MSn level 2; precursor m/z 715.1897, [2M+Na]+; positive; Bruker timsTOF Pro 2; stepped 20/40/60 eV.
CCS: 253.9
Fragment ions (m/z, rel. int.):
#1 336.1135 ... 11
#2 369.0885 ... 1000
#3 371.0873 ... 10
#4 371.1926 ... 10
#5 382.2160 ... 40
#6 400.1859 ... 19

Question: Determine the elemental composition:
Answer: C17H18N2O4S
